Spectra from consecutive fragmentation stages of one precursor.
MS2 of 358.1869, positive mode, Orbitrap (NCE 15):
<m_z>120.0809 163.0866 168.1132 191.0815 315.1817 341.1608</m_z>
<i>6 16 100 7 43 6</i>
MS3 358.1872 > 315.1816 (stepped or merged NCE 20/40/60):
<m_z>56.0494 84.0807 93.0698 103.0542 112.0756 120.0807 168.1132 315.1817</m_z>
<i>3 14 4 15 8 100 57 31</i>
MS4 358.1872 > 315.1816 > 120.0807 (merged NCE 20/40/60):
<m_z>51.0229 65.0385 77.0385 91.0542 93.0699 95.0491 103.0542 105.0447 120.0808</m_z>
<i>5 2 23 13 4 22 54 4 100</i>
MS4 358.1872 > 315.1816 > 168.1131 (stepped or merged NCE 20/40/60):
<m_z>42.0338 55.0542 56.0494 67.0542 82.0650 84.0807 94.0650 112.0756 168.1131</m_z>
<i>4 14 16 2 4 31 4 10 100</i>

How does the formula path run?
C18H24N5O3+ -(CHNO)-> C17H23N4O2+ -(C9H13N3O2)-> C8H10N+
C18H24N5O3+ -(CHNO)-> C17H23N4O2+ -(C9H9NO)-> C8H14N3O+
ADDUCT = [M+H]+
FORMULA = C18H23N5O3
SMILES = Cc1noc(C2CCN(C(=O)C(Cc3ccccc3)NC(N)=O)CC2)n1
